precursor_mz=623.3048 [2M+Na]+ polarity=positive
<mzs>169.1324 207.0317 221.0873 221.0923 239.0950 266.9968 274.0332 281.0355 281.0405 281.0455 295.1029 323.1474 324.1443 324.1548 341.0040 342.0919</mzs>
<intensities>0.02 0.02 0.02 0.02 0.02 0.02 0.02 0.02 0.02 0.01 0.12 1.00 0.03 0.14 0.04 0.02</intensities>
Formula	C16H20N4O2
Smiles	CN(Cc1cnc(N(C)C)nc1)C(=O)Cc1ccccc1O
Instrument	Bruker timsTOF Pro 2
Collision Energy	20/40/60 eV combined
Ccs	235.7
